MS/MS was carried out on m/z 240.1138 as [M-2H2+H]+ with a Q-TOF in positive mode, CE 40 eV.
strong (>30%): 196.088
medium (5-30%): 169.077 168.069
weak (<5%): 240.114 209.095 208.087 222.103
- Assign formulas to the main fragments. 196.088 C12H10N3+, 169.077 C11H9N2+, 168.069 C11H8N2+
- What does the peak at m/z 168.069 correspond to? C11H8N2+
- Suggest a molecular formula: C14H17N3O
- Does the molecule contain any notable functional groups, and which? alcohol; tertiary amine; pyridine
- Elucidated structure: OCCN1CC=C(c2c[nH]c3ncccc23)CC1
